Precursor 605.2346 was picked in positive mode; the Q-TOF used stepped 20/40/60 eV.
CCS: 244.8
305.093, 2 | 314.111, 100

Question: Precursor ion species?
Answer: [2M+Na]+
Question: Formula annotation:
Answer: C14H17N3O4
